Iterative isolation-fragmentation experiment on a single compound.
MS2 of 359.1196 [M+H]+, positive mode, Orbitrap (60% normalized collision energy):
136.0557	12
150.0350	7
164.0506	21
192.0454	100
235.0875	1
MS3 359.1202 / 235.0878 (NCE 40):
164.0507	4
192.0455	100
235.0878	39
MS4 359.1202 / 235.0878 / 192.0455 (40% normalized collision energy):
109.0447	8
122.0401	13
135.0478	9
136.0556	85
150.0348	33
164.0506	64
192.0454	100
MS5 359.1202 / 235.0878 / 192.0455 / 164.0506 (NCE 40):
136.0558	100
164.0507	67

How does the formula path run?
C19H17F2N2O3+, minus C7H5FO gives C12H12FN2O2+, minus C2H5N gives C10H7FNO2+, minus CO gives C9H7FNO+
- Give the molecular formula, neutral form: C19H16F2N2O3
- Canonical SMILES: O=C1CCc2cc(C(=O)N3CCOc4cccc(F)c4C3)c(F)cc2N1
- Library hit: 7-fluoro-6-(6-fluoro-2,3,4,5-tetrahydro-1,4-benzoxazepine-4-carbonyl)-1,2,3,4-tetrahydroquinolin-2-one
